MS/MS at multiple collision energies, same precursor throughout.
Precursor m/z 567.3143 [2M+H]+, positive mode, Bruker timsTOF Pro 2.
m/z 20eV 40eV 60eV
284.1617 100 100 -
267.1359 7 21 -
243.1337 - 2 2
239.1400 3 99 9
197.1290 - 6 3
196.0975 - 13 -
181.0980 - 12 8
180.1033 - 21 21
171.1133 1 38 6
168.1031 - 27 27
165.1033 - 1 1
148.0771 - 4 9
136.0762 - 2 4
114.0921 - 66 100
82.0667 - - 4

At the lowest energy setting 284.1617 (C13H22N3O4+) is the base peak; at the highest, 114.0921 (C6H12NO+) is.
- Give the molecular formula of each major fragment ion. 284.1617 C13H22N3O4+; 239.1400 C12H19N2O3+; 196.0975 C10H14NO3+; 181.0980 C9H13N2O2+; 180.1033 C10H14NO2+; 171.1133 C8H15N2O2+; 168.1031 C9H14NO2+; 114.0921 C6H12NO+
- Best-fit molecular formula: C13H21N3O4
- Resolved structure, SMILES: COCC1(C(N)=O)CCCN1C(=O)C1CN(C(C)=O)C1
